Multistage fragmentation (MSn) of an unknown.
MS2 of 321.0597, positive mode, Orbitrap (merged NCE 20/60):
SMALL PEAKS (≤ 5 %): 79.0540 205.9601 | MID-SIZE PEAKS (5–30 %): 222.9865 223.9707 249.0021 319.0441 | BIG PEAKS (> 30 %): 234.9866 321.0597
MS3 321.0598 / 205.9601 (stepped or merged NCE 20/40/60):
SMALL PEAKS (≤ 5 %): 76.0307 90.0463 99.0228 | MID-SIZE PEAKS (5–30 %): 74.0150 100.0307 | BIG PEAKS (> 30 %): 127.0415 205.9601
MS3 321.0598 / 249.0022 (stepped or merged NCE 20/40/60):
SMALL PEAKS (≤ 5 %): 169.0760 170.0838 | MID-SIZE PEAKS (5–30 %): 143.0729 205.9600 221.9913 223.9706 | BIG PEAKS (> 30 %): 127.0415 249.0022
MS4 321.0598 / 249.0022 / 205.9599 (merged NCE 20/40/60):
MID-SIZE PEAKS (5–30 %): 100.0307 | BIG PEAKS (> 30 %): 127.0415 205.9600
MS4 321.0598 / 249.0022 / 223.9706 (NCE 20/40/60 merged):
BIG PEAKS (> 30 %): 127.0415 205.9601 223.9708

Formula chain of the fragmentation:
C15H18BrN2O+, minus C6H13NO gives C9H5BrN+
C15H18BrN2O+, minus C4H8O gives C11H10BrN2+, minus C2H5N gives C9H5BrN+
{"adduct": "[M+H]+", "formula": "C15H17BrN2O", "name": "[1-(7-bromoquinolin-2-yl)piperidin-4-yl]methanol", "smiles": "OCC1CCN(c2ccc3ccc(Br)cc3n2)CC1"}
